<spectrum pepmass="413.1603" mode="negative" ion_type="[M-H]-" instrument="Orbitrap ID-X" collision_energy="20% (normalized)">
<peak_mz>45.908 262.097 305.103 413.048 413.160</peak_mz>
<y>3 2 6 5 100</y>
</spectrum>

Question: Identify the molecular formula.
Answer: C24H22N4O3
Question: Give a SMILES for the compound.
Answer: CC(NC(=O)OCc1ccccc1)c1ccc(C(=O)Nc2ccnc3[nH]ccc23)cc1
